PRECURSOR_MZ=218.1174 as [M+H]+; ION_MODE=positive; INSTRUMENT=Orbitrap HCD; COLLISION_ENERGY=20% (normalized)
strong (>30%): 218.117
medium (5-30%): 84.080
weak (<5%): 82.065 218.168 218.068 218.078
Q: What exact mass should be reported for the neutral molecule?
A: 217.1103
Q: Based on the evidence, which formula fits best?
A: C13H15NO2
Q: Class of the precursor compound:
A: Organoheterocyclic compounds / Indolizidines
Q: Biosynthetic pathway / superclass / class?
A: Alkaloids; Lysine alkaloids
Q: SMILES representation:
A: O=C1C=C2C=CC3CC2(O1)C1CCCCN31
Q: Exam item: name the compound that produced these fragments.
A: Securinine
Q: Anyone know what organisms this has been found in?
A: Flueggea suffruticosa, Flueggea virosa and 2 more
